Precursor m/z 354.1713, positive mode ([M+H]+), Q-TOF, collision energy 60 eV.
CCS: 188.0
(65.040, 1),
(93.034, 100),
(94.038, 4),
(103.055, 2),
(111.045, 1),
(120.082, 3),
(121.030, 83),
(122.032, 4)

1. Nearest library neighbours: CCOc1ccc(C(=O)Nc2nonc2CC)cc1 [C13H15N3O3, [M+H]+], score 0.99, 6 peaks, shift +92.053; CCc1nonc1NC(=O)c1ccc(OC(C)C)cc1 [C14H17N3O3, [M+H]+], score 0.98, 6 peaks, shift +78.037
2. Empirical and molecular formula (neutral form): C21H23NO4
3. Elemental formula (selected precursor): C21H24NO4+
4. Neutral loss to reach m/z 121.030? C14H19NO2
5. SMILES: O=C(NC(Cc1ccccc1)C(=O)O)c1cccc(OC2CCCC2)c1
